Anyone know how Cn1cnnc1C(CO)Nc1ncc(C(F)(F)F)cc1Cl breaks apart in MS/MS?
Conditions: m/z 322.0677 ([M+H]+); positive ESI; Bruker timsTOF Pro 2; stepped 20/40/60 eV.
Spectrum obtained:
[
322.0677,0.07 (C11H12ClF3N5O+)
304.0579,1.00 (C11H10ClF3N5+)
268.0807,0.06 (C11H9F3N5+)
239.0197,0.08 (C8H7ClF3N2O+)
221.0092,0.42 (C8H5ClF3N2+)
197.9930,0.04
179.9827,0.48 (C6H2ClF3N+)
159.9763,0.10 (C6HClF2N+)
97.0640,0.02
84.0563,0.38 (C3H6N3+)
]
